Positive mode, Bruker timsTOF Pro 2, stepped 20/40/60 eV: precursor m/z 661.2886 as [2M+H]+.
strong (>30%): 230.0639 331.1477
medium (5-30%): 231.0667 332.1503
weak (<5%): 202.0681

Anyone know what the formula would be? C18H22N2O2S. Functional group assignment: amide; alcohol; piperidine; thiophene. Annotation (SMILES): O=C(c1c(-n2cccc2)sc2c1CCCC2)N1CCC(O)CC1.
